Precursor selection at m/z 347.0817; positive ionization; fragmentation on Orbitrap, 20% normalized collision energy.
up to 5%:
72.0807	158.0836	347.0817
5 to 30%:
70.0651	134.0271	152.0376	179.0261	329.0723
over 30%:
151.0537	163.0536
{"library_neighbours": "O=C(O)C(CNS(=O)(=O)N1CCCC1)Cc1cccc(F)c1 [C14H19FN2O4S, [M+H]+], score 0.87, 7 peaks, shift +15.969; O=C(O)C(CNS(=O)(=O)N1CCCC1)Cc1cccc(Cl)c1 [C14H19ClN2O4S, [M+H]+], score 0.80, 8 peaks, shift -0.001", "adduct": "[M+H]+", "candidate_formulas": "C16H15F4O2P (-0.4 ppm), C16H20Cl2O4 (+1.6 ppm), C14H19ClN2O4S (-2.8 ppm); 59 CHNOPSFCl formulas within 5 ppm", "formula": "C14H19ClN2O4S", "fragments": "329.0723 C14H18ClN2O3S+, 163.0536 C5H11N2O2S+, 151.0537 C4H11N2O2S+", "rdbe": "6", "smiles": "O=C(O)C(CNS(=O)(=O)N1CCCC1)Cc1ccc(Cl)cc1"}
